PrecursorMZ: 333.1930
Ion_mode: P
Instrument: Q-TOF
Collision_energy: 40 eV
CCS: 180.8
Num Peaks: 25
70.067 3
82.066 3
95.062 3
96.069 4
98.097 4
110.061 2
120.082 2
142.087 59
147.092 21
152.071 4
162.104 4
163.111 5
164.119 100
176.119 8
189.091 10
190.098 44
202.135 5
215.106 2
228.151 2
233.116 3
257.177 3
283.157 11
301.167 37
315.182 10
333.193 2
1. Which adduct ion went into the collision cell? [M+H]+
2. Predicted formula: C17H24N4O3
3. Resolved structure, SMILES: COC(=O)N1CCCC(C(=O)Nc2ccc(N3CCCC3)cn2)C1
4. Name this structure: methyl 3-{[5-(pyrrolidin-1-yl)pyridin-2-yl]carbamoyl}piperidine-1-carboxylate
